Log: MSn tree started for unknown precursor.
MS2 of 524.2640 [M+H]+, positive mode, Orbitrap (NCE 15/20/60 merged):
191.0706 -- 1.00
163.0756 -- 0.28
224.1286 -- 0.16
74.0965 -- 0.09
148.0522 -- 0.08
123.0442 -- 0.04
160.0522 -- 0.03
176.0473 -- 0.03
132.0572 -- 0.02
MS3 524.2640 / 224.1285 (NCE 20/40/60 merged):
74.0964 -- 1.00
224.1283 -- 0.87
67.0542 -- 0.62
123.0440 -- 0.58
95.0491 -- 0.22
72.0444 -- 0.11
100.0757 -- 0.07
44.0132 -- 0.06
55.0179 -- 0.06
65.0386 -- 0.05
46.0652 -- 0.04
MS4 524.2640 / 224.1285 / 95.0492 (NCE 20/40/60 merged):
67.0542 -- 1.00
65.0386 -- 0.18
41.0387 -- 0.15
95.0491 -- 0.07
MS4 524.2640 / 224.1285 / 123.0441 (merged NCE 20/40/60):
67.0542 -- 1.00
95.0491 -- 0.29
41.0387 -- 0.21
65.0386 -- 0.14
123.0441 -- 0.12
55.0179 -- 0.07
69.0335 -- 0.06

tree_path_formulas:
C30H38NO7+, minus C18H20O4 gives C12H18NO3+, minus C6H11NO2 gives C6H7O+
C30H38NO7+, minus C18H20O4 gives C12H18NO3+, minus C5H11NO gives C7H7O2+
formula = C30H37NO7
name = TML-6
smiles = CCN(CC)C(=O)CC(C)(C(=O)C=Cc1ccc(OC)c(OC)c1)C(=O)C=Cc1ccc(OC)c(OC)c1
